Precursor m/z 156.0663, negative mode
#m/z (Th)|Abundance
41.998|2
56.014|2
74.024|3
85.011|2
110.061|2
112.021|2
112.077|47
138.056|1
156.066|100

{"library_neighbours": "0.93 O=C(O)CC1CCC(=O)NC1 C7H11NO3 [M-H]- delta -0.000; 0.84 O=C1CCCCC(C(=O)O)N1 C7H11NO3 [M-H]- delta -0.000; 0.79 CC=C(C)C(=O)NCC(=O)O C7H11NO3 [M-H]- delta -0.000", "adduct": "[M-H]-", "candidate_formulas": "C7H11NO3 (-2.0 ppm)", "formula": "C7H11NO3", "smiles": "CC1CC1C(=O)NCC(=O)O", "instrument": "Orbitrap ID-X, MSn scans merged into one pseudo-MS2", "collision_energy": "merged NCE 20/30/40/60"}
